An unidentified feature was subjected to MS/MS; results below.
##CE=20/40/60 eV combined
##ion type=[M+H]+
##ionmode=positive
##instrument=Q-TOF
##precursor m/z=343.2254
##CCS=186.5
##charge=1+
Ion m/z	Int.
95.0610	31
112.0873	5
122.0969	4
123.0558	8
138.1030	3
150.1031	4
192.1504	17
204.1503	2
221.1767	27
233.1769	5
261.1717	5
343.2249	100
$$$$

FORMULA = C18H26N6O
SMILES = c1(C(C)C)n[nH]c(C2CN(C(=O)Cn3ccc(C)n3)CC2C2CC2)n1
